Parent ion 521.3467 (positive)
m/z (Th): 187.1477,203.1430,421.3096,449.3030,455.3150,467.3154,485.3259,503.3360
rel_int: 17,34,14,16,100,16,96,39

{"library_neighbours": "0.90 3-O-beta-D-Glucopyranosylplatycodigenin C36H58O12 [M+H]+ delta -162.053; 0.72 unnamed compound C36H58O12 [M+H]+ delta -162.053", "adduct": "[M+H]+", "candidate_formulas": "C30H48O7 (-1.1 ppm), C17H46FN10O5P (+3.8 ppm), C24H49F4N2O3P (-4.4 ppm); 51 CHNOPSFCl formulas within 5 ppm", "formula": "C30H48O7", "fragments": "503.3360 C30H47O6+, 485.3259 C30H45O5+, 467.3154 C30H43O4+, 455.3150 C29H43O4+, 449.3030 C30H41O3+, 421.3096 C29H41O2+, 203.1430 C14H19O+, 187.1477 C14H19+", "np_class": "Terpenoids; Triterpenoids; Oleanane triterpenoids", "groups": "carboxylic acid, alcohol", "smiles": "CC1(C)CCC2(C(=O)O)C(O)CC3(C)C(=CCC4C5(C)CC(O)C(O)C(CO)(CO)C5CCC43C)C2C1", "name": "Platicodigenin", "instrument": "Orbitrap ID-X", "collision_energy": "NCE 20"}
